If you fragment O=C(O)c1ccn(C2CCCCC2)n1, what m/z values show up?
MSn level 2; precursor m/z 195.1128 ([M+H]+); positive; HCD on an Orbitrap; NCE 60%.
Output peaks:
# strong, over 30%
55.0543 [C4H7+], 95.0242 [C4H3N2O+], 113.0349 [C4H5N2O2+]
# medium, 5 to 30%
83.0857 [C6H11+]
# weak, up to 5%
41.0387 [C3H5+], 67.0179, 53.0387 [C4H5+]
